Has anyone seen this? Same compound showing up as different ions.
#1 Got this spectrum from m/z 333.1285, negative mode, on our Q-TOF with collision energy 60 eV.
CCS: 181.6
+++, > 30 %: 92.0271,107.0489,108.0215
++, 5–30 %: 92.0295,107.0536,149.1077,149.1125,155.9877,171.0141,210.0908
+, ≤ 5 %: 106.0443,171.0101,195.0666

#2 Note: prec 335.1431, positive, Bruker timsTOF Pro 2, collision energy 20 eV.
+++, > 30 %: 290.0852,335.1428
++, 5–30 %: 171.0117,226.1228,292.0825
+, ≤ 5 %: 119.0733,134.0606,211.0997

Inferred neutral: 334.1358 from 333.1285 as [M-H]-, 334.1358 from 335.1431 as [M+H]+
Q: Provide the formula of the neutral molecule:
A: C17H22N2O3S
Q: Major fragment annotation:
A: from the [M+H]+ precursor, 290.0852 C15H16NO3S+, 171.0117 C7H7O3S+, 119.0733 C8H9N+
Q: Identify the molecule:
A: N-{5-[(dimethylamino)methyl]-2-methylphenyl}-4-methoxybenzene-1-sulfonamide
Q: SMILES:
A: COc1ccc(S(=O)(=O)Nc2cc(CN(C)C)ccc2C)cc1
